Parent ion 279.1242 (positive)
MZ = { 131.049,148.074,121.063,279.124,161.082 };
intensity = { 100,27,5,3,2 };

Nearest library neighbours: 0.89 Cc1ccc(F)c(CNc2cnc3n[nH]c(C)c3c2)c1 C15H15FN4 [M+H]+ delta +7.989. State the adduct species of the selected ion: [M+H]+. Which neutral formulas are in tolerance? C16H14N4O (+0.6 ppm), C10H19ClF4N2 (-1.3 ppm), C16H22S2 (+2.3 ppm), C8H18N6O3S (+2.9 ppm), C13H15FN4O2 (-3.5 ppm); 9 CHNOPSFCl formulas within 5 ppm. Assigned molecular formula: C16H14N4O. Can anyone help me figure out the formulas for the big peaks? 148.074 C7H8N4+; 131.049 C9H7O+. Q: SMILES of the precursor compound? N(Cc1ccc2occc2c1)c1cnc2n[nH]c(C)c2c1. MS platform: Orbitrap ID-X. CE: NCE 45.
